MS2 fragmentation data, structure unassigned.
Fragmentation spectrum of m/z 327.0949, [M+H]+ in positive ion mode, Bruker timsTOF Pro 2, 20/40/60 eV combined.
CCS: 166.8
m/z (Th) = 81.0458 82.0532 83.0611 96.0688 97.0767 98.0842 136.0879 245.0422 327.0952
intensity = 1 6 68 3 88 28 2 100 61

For [M+H]+ the neutral molecule weighs 327.0949 - 1.0073 = 326.0876.
Mass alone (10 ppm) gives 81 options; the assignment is C13H18N4O2S2, error +1.6 ppm, RDBE 7.
Annotated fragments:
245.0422 C9H13N2O2S2+, loss of C4H6N2
98.0842 C5H10N2+, loss of C8H9N2O2S2
97.0767 C5H9N2+, loss of C8H10N2O2S2
83.0611 C4H7N2+, loss of C9H12N2O2S2
82.0532 C4H6N2+, loss of C9H13N2O2S2
For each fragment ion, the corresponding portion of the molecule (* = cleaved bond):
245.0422 *C1CN(S(=O)(=O)c2cccs2)CCN1C
98.0842 *C1CN(*)CCN1C
97.0767 *C1CN(*)CCN1C
83.0611 *c1nccn1C
Identity: 1-methyl-2-(1-methyl-1H-imidazol-2-yl)-4-(thiophene-2-sulfonyl)piperazine, C13H18N4O2S2, structure n1(C)ccnc1C1CN(S(=O)(=O)c2cccs2)CCN1C.
